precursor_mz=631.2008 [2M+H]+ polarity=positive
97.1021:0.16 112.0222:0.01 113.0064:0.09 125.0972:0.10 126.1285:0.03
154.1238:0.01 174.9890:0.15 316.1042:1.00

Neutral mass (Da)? 315.0963
Candidate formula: C14H21NO3S2
Any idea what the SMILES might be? CC1CCC(C(=O)NCc2ccc(S(C)(=O)=O)s2)CC1
State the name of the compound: (1r,4r)-N-[(5-methanesulfonylthiophen-2-yl)methyl]-4-methylcyclohexane-1-carboxamide
Instrument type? Bruker timsTOF Pro 2
Energy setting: 20/40/60 eV combined
Collision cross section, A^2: 233.9
